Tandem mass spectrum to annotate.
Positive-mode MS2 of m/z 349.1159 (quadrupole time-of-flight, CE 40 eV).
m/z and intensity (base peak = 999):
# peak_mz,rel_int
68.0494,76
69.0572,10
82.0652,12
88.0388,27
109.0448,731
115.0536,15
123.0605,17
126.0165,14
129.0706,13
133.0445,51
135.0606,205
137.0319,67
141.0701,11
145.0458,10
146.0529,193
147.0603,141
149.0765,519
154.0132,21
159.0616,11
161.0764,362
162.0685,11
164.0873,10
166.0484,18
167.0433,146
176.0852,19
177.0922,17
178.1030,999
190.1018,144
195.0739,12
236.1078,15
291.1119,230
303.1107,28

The [M+H]+ assignment implies a neutral mass of 349.1159 - 1.0073 = 348.1086 Da.
Mass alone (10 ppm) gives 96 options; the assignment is C15H16F4N2O3, error -3.1 ppm, RDBE 7.
Observed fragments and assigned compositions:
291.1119 C13H15F4N2O+, loss of C2H2O2
178.1030 C11H13FN+, loss of C4H4F3NO3
161.0764 C11H10F+, loss of C4H7F3N2O3
149.0765 C10H10F+, loss of C5H7F3N2O3
109.0448 C7H6F+, loss of C8H11F3N2O3; fluorobenzyl
Q: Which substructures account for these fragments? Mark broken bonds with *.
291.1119 *N1CCC(c2ccc(F)cc2)C(NC(=O)C(F)(F)F)C1
178.1030 *C1CN(*)CCC1c1ccc(F)cc1
109.0448 *C(*)c1ccc(F)cc1
The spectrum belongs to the C15H16F4N2O3 compound C1(NC(=O)C(F)(F)F)CN(C(=O)CO)CCC1c1ccc(F)cc1.
